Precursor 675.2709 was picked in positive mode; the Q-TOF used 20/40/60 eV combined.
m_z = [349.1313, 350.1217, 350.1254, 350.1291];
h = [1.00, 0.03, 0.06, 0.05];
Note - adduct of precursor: [2M+Na]+
State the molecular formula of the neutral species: C14H22N4O3S
